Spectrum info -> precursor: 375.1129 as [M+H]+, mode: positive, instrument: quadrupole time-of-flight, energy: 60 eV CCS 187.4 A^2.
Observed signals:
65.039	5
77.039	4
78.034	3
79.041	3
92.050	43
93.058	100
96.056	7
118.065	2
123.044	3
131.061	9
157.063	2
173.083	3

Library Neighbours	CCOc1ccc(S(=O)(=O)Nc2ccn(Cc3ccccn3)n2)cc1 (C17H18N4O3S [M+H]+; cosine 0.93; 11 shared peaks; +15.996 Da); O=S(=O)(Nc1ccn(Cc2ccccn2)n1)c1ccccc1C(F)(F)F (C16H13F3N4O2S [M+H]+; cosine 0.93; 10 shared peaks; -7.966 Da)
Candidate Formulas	C16H16FN6O2P (0.0 ppm), C17H24ClFN2S2 (+0.7 ppm), C17H18N4O4S (+2.0 ppm); 137 CHNOPSFCl formulas within 10 ppm
Formula	C17H18N4O4S
Groups	methoxy; sulfonamide; benzene ring; pyridine; pyrazole
Smiles	COc1ccc(S(=O)(=O)Nc2ccn(Cc3ccccn3)n2)cc1OC
